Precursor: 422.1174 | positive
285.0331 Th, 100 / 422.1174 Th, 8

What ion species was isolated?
[M+H]+
Which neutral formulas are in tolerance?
C22H19N3O4S (+1.2 ppm), C16H20N7O3PS (+3.6 ppm), C20H16FN7OS (-4.7 ppm); 106 CHNOPSFCl formulas within 5 ppm
What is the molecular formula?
C22H19N3O4S
Product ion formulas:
285.0331 C14H9N2O3S+
Substructures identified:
amide; aniline nitrogen; nitrile; sulfonamide; benzene ring
Candidate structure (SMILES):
CCOc1ccccc1NC(=O)c1cccc(NS(=O)(=O)c2ccc(C#N)cc2)c1
Instrument:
Orbitrap ID-X
CE:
NCE 20
